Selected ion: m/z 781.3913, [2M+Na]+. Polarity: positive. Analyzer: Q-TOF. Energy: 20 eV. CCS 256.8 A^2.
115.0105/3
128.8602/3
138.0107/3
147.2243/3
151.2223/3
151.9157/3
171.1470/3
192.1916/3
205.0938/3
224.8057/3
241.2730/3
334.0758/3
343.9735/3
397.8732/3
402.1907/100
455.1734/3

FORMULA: C21H25N5O2
FRAGMENTS: 402.1907 C21H25N5NaO2+
NAME: 1-benzyl-N-[2-(2-methoxyethyl)-4,5,6,7-tetrahydro-2H-indazol-7-yl]-1H-pyrazole-4-carboxamide
SMILES: c1(Cn2cc(C(=O)NC3CCCc4cn(CCOC)nc43)cn2)ccccc1
